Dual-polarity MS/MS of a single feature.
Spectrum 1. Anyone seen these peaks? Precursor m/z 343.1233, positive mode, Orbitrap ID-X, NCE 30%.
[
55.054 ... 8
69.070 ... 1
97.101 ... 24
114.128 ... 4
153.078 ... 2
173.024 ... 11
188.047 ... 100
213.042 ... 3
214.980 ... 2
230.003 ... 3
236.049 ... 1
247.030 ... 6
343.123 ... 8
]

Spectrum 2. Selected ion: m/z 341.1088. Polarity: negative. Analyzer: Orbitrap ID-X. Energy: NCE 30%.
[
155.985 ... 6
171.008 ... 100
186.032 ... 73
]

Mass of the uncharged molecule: 342.1160 from 343.1233 as [M+H]+, 342.1161 from 341.1088 as [M-H]-.
Which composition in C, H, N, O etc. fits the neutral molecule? C16H23ClN2O2S. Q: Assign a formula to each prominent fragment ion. from the [M-H]- precursor, 186.032 C8H9ClNO2-; 171.008 C7H6ClNO2-. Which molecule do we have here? N-(4-chloro-2,5-dimethoxyphenyl)-N'-cycloheptylthiourea. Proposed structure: COc1cc(NC(=S)NC2CCCCCC2)c(OC)cc1Cl.
